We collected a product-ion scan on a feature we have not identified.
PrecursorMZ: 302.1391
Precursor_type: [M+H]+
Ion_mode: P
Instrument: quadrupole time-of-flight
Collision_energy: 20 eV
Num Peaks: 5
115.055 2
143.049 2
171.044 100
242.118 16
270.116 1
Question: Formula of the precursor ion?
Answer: C17H20NO4+
Question: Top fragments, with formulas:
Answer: 242.118 C15H16NO2+, 171.044 C11H7O2+
Question: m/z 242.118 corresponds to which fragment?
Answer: C15H16NO2+
Question: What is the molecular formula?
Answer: C17H19NO4
Question: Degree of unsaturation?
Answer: 9
Question: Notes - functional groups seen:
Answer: ester, amide, methoxy, benzene ring, furan
Question: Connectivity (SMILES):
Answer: COC(=O)C(NC(=O)c1cccc(-c2ccoc2)c1)C(C)C
